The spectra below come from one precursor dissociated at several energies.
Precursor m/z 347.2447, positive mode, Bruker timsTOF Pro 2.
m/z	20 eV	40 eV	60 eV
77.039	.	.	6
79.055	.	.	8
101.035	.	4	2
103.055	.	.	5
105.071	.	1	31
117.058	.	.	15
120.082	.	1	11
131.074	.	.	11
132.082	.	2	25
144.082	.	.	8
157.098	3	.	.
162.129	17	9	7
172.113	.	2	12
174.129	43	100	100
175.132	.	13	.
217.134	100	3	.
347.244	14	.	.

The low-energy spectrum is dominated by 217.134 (C13H17N2O+), the high-energy spectrum by 174.129 (C12H16N+).
1. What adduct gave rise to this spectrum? [M+H]+
2. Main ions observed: 217.134 C13H17N2O+, 174.129 C12H16N+, 172.113 C12H14N+, 162.129 C11H16N+, 132.082 C9H10N+, 131.074 C9H9N+, 120.082 C8H10N+, 117.058 C8H7N+
3. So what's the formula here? C19H30N4O2
4. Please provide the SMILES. Cc1ccc(CNC(=O)NCC(=O)NC(C)(C)C)c(N2CCCC2)c1
5. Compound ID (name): N-tert-butyl-2-[({[4-methyl-2-(pyrrolidin-1-yl)phenyl]methyl}carbamoyl)amino]acetamide
